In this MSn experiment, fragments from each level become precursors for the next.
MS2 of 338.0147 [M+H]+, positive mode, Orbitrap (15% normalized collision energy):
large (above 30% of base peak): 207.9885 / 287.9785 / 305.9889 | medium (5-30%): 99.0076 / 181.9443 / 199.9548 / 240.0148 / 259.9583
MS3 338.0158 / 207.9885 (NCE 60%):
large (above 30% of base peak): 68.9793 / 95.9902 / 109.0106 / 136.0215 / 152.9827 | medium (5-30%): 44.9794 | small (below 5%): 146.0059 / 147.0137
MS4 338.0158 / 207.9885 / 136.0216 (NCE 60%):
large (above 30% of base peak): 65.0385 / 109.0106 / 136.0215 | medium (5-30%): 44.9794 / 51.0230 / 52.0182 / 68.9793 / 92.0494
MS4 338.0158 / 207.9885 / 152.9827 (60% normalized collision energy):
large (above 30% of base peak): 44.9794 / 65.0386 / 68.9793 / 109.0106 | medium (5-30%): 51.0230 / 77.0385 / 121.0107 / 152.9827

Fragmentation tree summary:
C14H12NO5S2+, minus C5H6O4 gives C9H6NOS2+, minus C2HNO gives C7H5S2+
{"formula": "C14H11NO5S2", "class": "Organoheterocyclic compounds / Bi- and oligothiophenes", "smiles": "COC(=O)c1sc(-c2cccs2)cc1NC(=O)C=CC(=O)O"}
